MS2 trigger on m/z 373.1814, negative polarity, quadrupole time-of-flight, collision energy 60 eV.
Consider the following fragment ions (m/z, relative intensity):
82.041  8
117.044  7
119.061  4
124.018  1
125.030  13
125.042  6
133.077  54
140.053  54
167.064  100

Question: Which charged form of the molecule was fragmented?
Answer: [M-H]-
Question: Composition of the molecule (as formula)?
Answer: C18H26N6OS
Question: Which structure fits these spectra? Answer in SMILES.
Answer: CC1CCc2nc(NC(=O)Nc3ccn(C4CCN(C)CC4)n3)sc2C1
